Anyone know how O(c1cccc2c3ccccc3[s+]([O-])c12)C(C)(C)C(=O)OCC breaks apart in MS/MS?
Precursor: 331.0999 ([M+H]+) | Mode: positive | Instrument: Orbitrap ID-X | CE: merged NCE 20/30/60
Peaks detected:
# Ion m/z	rel. int.
59.0491	142
87.0803	31
171.0262	999
172.0339	37
199.0214	919
200.0290	266
217.0321	891
331.1002	162
